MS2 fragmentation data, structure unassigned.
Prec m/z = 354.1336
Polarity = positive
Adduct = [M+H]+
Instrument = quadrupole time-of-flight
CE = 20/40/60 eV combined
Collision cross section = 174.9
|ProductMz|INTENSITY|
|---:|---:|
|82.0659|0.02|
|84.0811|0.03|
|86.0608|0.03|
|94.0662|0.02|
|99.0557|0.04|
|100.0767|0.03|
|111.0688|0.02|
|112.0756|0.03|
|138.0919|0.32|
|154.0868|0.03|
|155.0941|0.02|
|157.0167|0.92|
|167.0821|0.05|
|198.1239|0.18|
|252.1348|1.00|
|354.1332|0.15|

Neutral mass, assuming [M+H]+: 354.1336 - 1.0073 = 353.1263 Da.
Of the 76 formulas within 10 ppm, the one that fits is C15H20ClN5O3 (+2.4 ppm, RDBE 8).
The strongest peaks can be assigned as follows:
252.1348 C12H18N3O3+, loss of C3H3ClN2
198.1239 C9H16N3O2+, loss of C6H5ClN2O
167.0821 C8H11N2O2+, loss of C7H10ClN3O
157.0167 C6H6ClN2O+, loss of C9H15N3O2
138.0919 C8H12NO+, loss of C7H9ClN4O2
100.0767 C5H10NO+, loss of C10H11ClN4O2
99.0557 C4H7N2O+, loss of C11H14ClN3O2
84.0811 C5H10N+, loss of C10H11ClN4O3
Formula C15H20ClN5O3 - structure CN(C(=O)CCn1cc(Cl)cn1)C1COCC1Oc1cnn(C)c1.
